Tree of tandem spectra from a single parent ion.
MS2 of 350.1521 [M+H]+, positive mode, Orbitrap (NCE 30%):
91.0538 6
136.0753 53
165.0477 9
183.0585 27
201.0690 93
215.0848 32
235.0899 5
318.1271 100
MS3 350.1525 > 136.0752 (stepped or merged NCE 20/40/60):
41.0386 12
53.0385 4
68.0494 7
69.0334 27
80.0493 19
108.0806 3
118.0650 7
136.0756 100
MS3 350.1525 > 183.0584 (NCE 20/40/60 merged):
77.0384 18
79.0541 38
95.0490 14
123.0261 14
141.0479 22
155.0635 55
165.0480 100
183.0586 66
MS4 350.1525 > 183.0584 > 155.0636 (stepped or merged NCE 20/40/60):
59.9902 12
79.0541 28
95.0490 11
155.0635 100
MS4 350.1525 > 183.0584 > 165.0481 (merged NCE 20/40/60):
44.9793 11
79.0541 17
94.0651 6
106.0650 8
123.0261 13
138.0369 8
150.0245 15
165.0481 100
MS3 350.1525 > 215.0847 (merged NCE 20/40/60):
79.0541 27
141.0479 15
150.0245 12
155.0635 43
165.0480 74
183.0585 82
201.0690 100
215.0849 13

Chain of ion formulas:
C17H24N3O3S+ -(C9H14N2O2S)-> C8H10NO+
C17H24N3O3S+ -(C9H13NO2)-> C8H11N2OS+ -(CO)-> C7H11N2S+
C17H24N3O3S+ -(C9H13NO2)-> C8H11N2OS+ -(H2O)-> C8H9N2S+
C17H24N3O3S+ -(C8H9NO)-> C9H15N2O2S+
Question: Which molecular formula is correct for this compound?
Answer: C17H23N3O3S
Question: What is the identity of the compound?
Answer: methyl 5-isobutyl-2-{[4-(1H-pyrrol-1-yl)butanoyl]amino}-1,3-thiazole-4-carboxylate
Question: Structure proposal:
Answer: COC(=O)c1nc(NC(=O)CCCn2cccc2)sc1CC(C)C
